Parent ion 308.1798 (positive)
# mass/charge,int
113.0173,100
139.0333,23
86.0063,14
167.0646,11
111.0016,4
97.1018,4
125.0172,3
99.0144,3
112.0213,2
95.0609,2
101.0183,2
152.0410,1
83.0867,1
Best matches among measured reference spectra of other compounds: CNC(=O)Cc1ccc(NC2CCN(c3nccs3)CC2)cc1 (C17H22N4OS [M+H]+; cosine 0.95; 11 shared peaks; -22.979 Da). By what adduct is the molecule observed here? [M+H]+. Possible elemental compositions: C16H25N3OS (+2.2 ppm), C14H27FNO3P (+4.1 ppm), C8H21F4N7O (-6.0 ppm), C18H26ClNO (+7.3 ppm), C17H26NO2P (+7.8 ppm); 18 CHNOPSFCl formulas within 10 ppm. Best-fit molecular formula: C16H25N3OS. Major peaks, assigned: 167.0646 C8H11N2S+, 139.0333 C6H7N2S+, 113.0173 C4H5N2S+, 111.0016 C4H3N2S+, 86.0063 C3H4NS+. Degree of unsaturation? 6. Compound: 2-cyclohexyl-N-[1-(1,3-thiazol-2-yl)piperidin-4-yl]acetamide. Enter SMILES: C1CCCCC1CC(=O)NC1CCN(c2nccs2)CC1. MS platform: Bruker timsTOF Pro 2. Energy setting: 60 eV. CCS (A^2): 176.1.
